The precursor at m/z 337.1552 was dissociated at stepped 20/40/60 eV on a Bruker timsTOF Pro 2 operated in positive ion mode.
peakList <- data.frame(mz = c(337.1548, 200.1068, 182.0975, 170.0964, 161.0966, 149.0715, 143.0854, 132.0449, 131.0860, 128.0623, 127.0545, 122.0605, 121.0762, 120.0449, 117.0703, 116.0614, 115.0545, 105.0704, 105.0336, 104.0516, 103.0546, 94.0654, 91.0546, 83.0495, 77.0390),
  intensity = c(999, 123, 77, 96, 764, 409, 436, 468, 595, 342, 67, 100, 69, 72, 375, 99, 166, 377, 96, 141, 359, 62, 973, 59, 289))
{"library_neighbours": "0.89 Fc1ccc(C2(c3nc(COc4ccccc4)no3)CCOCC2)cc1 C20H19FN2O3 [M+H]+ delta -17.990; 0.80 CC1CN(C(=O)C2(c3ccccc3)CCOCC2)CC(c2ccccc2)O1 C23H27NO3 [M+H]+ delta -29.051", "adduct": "[M+H]+", "candidate_formulas": "C13H20N8OS (-0.5 ppm), C20H20N2O3 (+1.6 ppm), C17H24ClF3O (+3.4 ppm), C14H22F2N2O5 (-5.2 ppm), C20H20F4 (-6.5 ppm); 51 CHNOPSFCl formulas within 10 ppm", "formula": "C20H20N2O3", "precursor_ion": "C20H21N2O3+", "fragments": "161.0966 C11H13O+, 131.0860 C10H11+, 91.0546 C7H7+", "groups": "benzene ring", "smiles": "c1ccc(OCc2noc(C3(c4ccccc4)CCOCC3)n2)cc1"}
